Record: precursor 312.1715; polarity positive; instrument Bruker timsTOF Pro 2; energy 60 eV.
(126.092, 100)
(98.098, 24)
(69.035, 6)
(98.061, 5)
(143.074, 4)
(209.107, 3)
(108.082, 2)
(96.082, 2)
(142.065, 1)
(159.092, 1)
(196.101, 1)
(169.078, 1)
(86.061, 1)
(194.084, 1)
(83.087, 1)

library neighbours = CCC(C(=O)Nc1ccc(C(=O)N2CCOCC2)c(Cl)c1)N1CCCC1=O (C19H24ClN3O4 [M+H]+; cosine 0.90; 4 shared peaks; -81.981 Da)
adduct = [M+H]+
candidate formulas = C9H23FN7O2P (+2.4 ppm), C18H21N3O2 (+2.7 ppm), C15H22F5N (-9.7 ppm), C12H26ClN3O4 (+9.8 ppm); 25 CHNOPSFCl formulas within 10 ppm
formula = C18H21N3O2
groups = amide; lactam; benzene ring; pyridine
smiles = CCC(C(=O)Nc1cc(C)cc2cccnc12)N1CCCC1=O
